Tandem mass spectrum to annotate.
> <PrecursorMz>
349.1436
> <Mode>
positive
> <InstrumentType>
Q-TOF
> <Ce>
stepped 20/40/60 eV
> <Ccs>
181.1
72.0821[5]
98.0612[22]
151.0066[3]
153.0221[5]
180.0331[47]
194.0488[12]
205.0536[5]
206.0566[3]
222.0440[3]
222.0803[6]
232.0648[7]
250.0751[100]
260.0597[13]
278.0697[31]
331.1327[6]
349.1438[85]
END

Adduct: [M+H]+
Neutral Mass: 348.1353
Precursor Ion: C17H22ClN4O2+
Fragments: 278.0697 C13H13ClN3O2+; 250.0751 C12H13ClN3O+; 180.0331 C8H7ClN3+
Neutral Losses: C4H9N (pyrrolidine) to 278.0697
Formula: C17H21ClN4O2
Groups: amide, alcohol, aniline nitrogen, nitrile, pyridine, piperidine, pyrrolidine
Smiles: Cc1c(Cl)cnc(N2CCCC(O)(C(=O)N3CCCC3)C2)c1C#N
